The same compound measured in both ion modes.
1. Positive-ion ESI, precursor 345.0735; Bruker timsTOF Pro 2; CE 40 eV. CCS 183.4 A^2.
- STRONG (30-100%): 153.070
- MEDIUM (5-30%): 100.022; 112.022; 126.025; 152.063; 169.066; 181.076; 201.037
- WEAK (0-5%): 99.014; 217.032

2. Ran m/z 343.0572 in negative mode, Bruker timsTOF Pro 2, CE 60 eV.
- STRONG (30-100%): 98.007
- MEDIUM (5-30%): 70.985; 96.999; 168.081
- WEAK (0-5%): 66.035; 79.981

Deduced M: 344.0662 from 345.0735 as [M+H]+, 344.0645 from 343.0572 as [M-H]-.
Formula	C17H16N2O2S2
Fragments	from the [M+H]+ precursor, 153.070 C12H9+; 152.063 C12H8+; 126.025 C5H6N2S+; 112.022 C5H6NS+; 100.022 C4H6NS+
Smiles	O=S(=O)(NCCc1nccs1)c1ccc(-c2ccccc2)cc1
Name	N-[2-(1,3-thiazol-2-yl)ethyl]-[1,1'-biphenyl]-4-sulfonamide
